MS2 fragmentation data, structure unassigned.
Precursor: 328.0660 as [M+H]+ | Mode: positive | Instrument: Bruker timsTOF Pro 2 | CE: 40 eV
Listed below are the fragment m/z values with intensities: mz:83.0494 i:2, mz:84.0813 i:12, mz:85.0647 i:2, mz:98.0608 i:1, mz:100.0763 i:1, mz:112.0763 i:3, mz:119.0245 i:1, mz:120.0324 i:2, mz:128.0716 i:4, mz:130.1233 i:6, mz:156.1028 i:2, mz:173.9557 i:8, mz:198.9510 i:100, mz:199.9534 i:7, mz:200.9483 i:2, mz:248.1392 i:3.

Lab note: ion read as [M+H]+, so M = 328.0660 - 1.0073 = 327.0587 Da.
Elemental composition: C13H18BrN3O2, +1.5 ppm, RDBE 6.
Fragment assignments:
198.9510 C6H4BrN2O+, loss of C7H15NO
130.1233 C7H16NO+, loss of C6H3BrN2O
128.0716 C6H10NO2+, loss of C7H9BrN2
84.0813 C5H10N+, loss of C8H9BrN2O2
What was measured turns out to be CCOCC1CCN(C(=O)Nc2ccncc2Br)C1, i.e. C13H18BrN3O2.
